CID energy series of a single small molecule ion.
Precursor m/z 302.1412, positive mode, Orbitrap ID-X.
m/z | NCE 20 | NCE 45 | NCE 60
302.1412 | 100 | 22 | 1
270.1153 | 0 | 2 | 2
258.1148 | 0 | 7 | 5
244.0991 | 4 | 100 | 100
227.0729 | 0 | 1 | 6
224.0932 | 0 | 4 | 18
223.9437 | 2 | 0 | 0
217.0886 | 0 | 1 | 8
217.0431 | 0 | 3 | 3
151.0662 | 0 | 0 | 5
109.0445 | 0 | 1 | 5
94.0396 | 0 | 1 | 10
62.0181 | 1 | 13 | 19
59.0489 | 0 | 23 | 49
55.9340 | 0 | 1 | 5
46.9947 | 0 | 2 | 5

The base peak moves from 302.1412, C15H17FN5O+, at the lowest energy to 244.0991, C12H11FN5+, at the highest.
ADDUCT	[M+H]+
FORMULA	C15H16FN5O
SMILES	COCCn1cnc2c(Nc3cc(F)ccc3C)ncnc21
